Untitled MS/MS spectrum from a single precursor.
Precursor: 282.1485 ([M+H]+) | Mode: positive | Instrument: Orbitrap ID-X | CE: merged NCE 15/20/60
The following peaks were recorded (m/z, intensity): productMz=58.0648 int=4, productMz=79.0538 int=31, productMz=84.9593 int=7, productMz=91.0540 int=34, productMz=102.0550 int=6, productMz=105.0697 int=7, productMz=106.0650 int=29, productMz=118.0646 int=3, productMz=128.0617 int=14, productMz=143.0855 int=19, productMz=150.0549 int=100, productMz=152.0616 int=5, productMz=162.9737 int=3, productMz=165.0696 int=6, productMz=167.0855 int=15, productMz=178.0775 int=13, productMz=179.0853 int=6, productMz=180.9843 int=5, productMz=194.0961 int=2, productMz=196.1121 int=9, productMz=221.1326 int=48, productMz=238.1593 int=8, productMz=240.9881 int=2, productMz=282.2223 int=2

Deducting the [M+H]+ adduct from the precursor gives 282.1485 - 1.0073 = 281.1412 Da.
The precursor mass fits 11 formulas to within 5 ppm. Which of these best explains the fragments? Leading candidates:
C8H17F2N7O2 +0.2 ppm, 48%
C18H19NO2 -1.3 ppm, 95%
C11H19N7S -3.7 ppm, 64%
C11H16FN7O +4.2 ppm, 52%
m/z 221.1326 unexplained by C11H19N7S; explained by C18H19NO2 as C17H17+.
The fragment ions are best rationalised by C18H19NO2 (delta -1.3 ppm, RDBE 10).
Consistent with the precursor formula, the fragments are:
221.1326 C17H17+, loss of CH3NO2
150.0549 C8H8NO2+, loss of C10H12
106.0650 C7H8N+, loss of C11H12O2
91.0540 C7H7+, loss of C11H13NO2
79.0538 C6H7+, loss of C12H13NO2
It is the C18H19NO2 compound drawn as CC(C)C1NC(=O)OC1(c1ccccc1)c1ccccc1.
